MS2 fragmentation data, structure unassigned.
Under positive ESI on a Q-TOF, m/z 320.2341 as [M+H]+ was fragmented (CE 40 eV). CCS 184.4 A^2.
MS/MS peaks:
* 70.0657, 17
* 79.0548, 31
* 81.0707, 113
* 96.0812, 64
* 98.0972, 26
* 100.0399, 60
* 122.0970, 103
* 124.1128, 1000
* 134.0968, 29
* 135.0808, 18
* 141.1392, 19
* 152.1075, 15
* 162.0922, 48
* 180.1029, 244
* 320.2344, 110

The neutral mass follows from [M+H]+ as 320.2341 - 1.0073 = 319.2268 Da.
We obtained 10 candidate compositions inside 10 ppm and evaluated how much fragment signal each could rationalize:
C11H29N9S +0.5 ppm, 90%
C18H29N3O2 +2.7 ppm, 100%
C11H26FN9O +7.5 ppm, 78%
C23H29N -10.0 ppm, 77%
C18H29N3O2 explains the most fragment signal, so it is taken as the formula (+2.7 ppm, 6 rings plus double bonds).
Which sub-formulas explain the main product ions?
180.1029 C10H14NO2+, loss of C8H16N2
124.1128 C8H14N+, loss of C10H16N2O2
122.0970 C8H12N+, loss of C10H18N2O2
96.0812 C6H10N+, loss of C12H20N2O2
81.0707 C6H9+, loss of C12H21N3O2
ID: CC(C)(C)c1cnc(CCC(=O)NC2CCN3CCCC3C2)o1  FORMULA: C18H29N3O2
